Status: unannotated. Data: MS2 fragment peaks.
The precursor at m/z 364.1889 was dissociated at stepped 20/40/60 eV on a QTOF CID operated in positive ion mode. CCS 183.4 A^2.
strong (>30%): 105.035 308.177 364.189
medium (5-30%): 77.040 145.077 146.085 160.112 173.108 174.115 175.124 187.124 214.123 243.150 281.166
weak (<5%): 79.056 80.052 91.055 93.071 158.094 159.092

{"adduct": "[M+H]+", "neutral_mass": "363.1808", "precursor_ion": "C19H22N7O+", "fragments": "187.124 C12H15N2+; 105.035 C7H5O+; 77.040 C6H5+", "formula": "C19H21N7O", "rdbe": "13", "smiles": "O=C(NCC12CCCC1CN(c1ccc3nnnn3n1)C2)c1ccccc1"}
